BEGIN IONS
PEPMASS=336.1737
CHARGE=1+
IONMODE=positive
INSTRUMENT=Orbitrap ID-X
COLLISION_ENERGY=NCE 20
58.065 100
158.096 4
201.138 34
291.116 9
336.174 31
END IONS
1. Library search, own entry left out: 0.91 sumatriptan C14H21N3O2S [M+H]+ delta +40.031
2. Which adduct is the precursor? [M+H]+
3. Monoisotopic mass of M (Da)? 335.1667
4. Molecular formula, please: C17H25N3O2S
5. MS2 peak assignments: 291.116 C15H19N2O2S+, 201.138 C13H17N2+, 158.096 C11H12N+, 58.065 C3H8N+
6. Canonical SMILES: c1cc2[nH]cc(CCN(C)C)c2cc1CS(=O)(=O)N1CCCC1
7. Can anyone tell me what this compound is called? Almotriptan
